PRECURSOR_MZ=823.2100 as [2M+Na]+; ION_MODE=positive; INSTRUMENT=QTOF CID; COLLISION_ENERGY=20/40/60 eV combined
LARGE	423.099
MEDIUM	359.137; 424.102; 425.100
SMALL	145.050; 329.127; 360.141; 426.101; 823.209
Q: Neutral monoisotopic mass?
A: 400.1093
Q: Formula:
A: C20H20N2O5S
Q: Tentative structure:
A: COc1ccccc1NS(=O)(=O)c1cc(C(=O)NCc2ccco2)ccc1C
